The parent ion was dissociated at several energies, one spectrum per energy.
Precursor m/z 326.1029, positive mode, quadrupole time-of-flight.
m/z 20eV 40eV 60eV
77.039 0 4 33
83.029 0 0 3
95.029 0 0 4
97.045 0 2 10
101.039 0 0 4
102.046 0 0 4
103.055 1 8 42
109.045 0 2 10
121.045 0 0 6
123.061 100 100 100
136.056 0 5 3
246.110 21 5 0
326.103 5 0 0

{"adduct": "[M+H]+", "fragments": "246.110 C15H14F2N+, 123.061 C8H8F+, 103.055 C8H7+, 97.045 C6H6F+, 77.039 C6H5+", "formula": "C16H17F2NO2S", "smiles": "Cc1ccc(F)cc1CNc1ccc(F)cc1CS(C)(=O)=O", "name": "4-fluoro-N-[(5-fluoro-2-methylphenyl)methyl]-2-(methanesulfonylmethyl)aniline"}
